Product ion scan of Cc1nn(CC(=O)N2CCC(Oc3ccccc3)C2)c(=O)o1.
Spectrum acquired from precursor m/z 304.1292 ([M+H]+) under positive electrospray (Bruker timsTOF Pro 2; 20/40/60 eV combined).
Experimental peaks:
70.0651 , 36
82.0652 , 12
91.0546 , 26
119.0495 , 27
210.0877 , 17
217.0974 , 16
260.1398 , 31
304.1293 , 100
CCS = 170.6
